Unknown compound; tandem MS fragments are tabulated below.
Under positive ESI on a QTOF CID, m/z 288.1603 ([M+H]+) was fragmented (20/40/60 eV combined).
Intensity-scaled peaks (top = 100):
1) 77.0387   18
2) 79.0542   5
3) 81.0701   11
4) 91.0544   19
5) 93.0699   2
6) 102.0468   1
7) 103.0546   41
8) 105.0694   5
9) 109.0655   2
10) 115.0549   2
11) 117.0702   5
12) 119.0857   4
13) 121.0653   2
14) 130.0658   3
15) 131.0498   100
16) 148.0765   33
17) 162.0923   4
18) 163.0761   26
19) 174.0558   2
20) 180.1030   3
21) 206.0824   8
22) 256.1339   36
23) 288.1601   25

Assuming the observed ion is [M+H]+, M is 288.1603 - 1.0073 = 287.1530 Da.
17 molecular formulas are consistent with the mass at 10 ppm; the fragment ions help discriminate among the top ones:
C10H21N7OS +0.7 ppm, 67%
C8H23FN5O3P +2.7 ppm, 69%
C17H21NO3 +3.1 ppm, 99%
Most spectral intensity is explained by C17H21NO3; it sits at +3.1 ppm with RDBE 8.
Interpreting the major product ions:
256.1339 C16H18NO2+, loss of methanol (CH4O)
163.0761 C10H11O2+, loss of C7H11NO
148.0765 C9H10NO+, loss of C8H12O2
131.0498 C9H7O+, loss of C8H15NO2
103.0546 C8H7+, loss of C9H15NO3
Fragment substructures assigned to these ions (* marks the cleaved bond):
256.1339 *C(=O)c1ccc(CCNC(=O)C2CC=CCC2)cc1
163.0761 *CCc1ccc(C(=O)OC)cc1
131.0498 *CCc1ccc(C(*)=O)cc1
103.0546 *CCc1ccc(*)cc1
Result: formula C17H21NO3, SMILES N(CCc1ccc(C(=O)OC)cc1)C(=O)C1CC=CCC1
